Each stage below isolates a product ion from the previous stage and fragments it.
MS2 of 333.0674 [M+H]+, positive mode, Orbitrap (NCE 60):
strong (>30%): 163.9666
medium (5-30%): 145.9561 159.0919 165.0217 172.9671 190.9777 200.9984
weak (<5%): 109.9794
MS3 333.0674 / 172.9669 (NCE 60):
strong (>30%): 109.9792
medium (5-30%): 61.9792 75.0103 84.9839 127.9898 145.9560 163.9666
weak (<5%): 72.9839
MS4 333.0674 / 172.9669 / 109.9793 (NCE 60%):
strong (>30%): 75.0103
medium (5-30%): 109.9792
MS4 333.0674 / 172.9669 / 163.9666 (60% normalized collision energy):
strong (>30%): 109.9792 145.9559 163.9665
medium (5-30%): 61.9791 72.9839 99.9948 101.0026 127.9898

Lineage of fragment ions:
C16H15Cl2N4+, minus C10H12N2 gives C6H3Cl2N2+, minus CH2ClN gives C5HClN+
Deduce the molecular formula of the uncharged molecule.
C16H14Cl2N4
Molecular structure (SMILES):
c1c(Cl)cnc(N2CC(n3c(C)nc4ccccc43)C2)c1Cl
